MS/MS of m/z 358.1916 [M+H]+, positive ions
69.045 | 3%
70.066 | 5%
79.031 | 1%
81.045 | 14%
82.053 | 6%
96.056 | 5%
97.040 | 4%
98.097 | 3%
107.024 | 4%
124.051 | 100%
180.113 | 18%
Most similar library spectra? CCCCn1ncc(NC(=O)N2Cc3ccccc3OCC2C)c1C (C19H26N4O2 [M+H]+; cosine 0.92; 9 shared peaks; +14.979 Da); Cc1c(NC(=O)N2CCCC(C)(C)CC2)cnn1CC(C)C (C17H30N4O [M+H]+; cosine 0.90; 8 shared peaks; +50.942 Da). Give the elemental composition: C15H27N5O3S. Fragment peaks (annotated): 180.113 C9H14N3O+; 124.051 C5H6N3O+; 107.024 C5H3N2O+; 97.040 C4H5N2O+; 96.056 C4H6N3+; 82.053 C4H6N2+; 81.045 C4H5N2+; 70.066 C4H8N+. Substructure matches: sulfonamide, urea, pyrrolidine, pyrazole. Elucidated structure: CCCCn1ncc(NC(=O)N2CCC(S(=O)(=O)NCC)C2)c1C. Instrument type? Bruker timsTOF Pro 2. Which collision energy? 60 eV. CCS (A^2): 189.8.
